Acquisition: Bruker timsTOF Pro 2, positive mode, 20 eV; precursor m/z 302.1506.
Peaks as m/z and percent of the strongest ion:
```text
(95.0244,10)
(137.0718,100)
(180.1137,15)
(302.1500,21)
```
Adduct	[M+H]+
Fragments	180.1137 C9H14N3O+; 137.0718 C7H9N2O+; 95.0244 C4H3N2O+
Formula	C16H19N3O3
Groups	amide; phenol; benzene ring; pyrazole
Smiles	c1cc2c(cc1O)OCCN(C(=O)c1cnn(C(C)C)c1)C2
